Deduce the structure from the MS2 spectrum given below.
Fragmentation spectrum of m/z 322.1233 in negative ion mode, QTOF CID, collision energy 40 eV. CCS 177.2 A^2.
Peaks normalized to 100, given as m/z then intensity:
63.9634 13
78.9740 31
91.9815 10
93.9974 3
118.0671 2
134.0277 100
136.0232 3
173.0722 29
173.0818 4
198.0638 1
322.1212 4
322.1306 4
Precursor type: [M-H]-. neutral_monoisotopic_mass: 323.1304. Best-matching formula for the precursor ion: C15H20N3O3S-. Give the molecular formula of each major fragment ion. 173.0722 C10H9N2O-, 134.0277 C4H8NO2S-, 91.9815 CH2NO2S-, 78.9740 HNO2S-, 63.9634 O2S-. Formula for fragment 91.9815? CH2NO2S-. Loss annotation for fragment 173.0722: C5H11NO2S. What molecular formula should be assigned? C15H21N3O3S. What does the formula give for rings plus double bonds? 7. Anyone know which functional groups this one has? lactam, sulfonamide, pyridine. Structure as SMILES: CN1C(=O)CC(CNS(=O)(=O)CC2CC2)C1c1ccncc1. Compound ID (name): 1-cyclopropyl-N-{[(2R,3S)-1-methyl-5-oxo-2-(pyridin-4-yl)pyrrolidin-3-yl]methyl}methanesulfonamide.
